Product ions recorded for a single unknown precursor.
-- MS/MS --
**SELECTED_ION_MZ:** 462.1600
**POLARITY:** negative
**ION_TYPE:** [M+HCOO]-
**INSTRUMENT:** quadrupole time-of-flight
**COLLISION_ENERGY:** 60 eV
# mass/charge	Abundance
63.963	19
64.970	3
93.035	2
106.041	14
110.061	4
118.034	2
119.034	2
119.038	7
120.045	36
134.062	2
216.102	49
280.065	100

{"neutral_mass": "417.1610", "precursor_ion": "C23H28NO7S-", "fragments": "280.065 C13H14NO4S-; 216.102 C13H14NO2-; 110.061 C6H8NO-; 106.041 C7H6O-; 64.970 HO2S-; 63.963 O2S-", "formula": "C22H27NO5S", "smiles": "COc1ccc(CC(NC(=O)CC2CCS(=O)(=O)C2)c2ccc(OC)cc2)cc1", "name": "N-[1,2-bis(4-methoxyphenyl)ethyl]-2-(1,1-dioxo-1lambda6-thiolan-3-yl)acetamide"}
